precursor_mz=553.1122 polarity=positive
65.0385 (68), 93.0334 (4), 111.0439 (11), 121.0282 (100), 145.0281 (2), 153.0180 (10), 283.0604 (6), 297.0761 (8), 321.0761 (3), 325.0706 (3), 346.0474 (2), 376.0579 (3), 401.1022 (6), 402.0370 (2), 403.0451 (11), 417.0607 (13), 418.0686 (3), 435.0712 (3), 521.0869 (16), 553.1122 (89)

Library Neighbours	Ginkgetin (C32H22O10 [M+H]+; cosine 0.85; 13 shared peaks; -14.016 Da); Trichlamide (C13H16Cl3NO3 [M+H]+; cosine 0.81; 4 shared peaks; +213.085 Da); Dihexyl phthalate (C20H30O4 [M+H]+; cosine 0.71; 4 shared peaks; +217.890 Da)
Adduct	[M+H]+
Formula	C31H20O10
Precursor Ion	C31H21O10+
Fragments	521.0869 C30H17O9+; 417.0607 C23H13O8+; 65.0385 C5H5+
Neutral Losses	CH4O (methanol) to 521.0869
Name	Bilobetin
Smiles	COc1ccc(-c2cc(=O)c3c(O)cc(O)cc3o2)cc1-c1c(O)cc(O)c2c(=O)cc(-c3ccc(O)cc3)oc12
Main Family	Ginkgoaceae
Instrument	Orbitrap ID-X, MSn scans merged into one pseudo-MS2
Collision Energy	NCE 20/40/60 merged
